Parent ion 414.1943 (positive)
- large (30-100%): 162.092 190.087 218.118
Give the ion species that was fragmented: [M+H]+
What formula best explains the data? C23H28ClN3O2
Give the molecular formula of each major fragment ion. 218.118 C13H16NO2+; 190.087 C11H12NO2+; 162.092 C10H12NO+
Suggested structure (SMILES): COc1cccc2c1CCC(=O)N2CCCN1CCN(c2cccc(Cl)c2)CC1
MS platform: Orbitrap ID-X
Collision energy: NCE 45
